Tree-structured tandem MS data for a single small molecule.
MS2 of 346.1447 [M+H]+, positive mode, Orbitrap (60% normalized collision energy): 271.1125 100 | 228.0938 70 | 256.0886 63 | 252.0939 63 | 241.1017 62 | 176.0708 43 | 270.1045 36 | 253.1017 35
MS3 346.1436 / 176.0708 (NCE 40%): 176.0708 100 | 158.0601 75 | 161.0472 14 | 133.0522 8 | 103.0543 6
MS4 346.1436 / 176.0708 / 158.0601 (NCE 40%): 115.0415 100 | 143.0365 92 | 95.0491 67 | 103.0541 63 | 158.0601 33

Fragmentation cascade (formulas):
C22H20NO3+, minus C12H10O gives C10H10NO2+, minus H2O gives C10H8NO+
Question: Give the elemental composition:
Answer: C22H19NO3
Question: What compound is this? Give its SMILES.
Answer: COc1ccc(C=CC(=O)NO)c(-c2ccc(-c3ccccc3)cc2)c1
Question: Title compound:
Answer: HDAC8-IN-1
